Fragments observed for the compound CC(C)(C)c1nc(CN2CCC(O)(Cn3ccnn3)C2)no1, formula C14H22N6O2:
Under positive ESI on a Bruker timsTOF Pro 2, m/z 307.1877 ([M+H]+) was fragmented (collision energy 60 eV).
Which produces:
  m/z (Th)  Intensity        ion
   80.0497         58     C5H6N+
   81.0575         34     C5H7N+
   82.0657        143     C5H8N+
   84.0448         85    C4H6NO+
   84.0811         22    C5H10N+
   94.0657        112     C6H8N+
   95.0732         62     C6H9N+
   96.0814        999    C6H10N+
   98.0607        166    C5H8NO+
  106.0654         22
  112.0763        284   C6H10NO+
  121.0762         35    C7H9N2+
Ion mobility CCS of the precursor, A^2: 173.6
